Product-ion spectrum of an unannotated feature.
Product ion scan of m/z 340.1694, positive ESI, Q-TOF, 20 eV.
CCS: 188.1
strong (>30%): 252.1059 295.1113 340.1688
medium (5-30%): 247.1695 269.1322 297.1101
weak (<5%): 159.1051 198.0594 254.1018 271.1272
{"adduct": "[M+H]+", "formula": "C16H25N3O3S", "smiles": "CCNC(=O)NC1CCN(c2ccc(S(=O)(=O)CC)cc2)CC1", "name": "1-{1-[4-(ethanesulfonyl)phenyl]piperidin-4-yl}-3-ethylurea"}
